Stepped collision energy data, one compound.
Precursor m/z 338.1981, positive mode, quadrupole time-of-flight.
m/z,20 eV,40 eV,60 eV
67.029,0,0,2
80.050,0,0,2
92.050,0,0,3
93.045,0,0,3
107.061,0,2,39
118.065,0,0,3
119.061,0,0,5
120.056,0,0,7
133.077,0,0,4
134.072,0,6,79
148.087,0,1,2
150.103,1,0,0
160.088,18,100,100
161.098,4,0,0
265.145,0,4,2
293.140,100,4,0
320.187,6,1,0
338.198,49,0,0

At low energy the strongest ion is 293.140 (C17H17N4O+), but at high energy 160.088 (C9H10N3+) outgrows it.
Adduct	[M+H]+
Formula	C19H23N5O
Smiles	Cc1cc(C)n2cc(CNc3ccccc3CC(=O)N(C)C)nc2n1
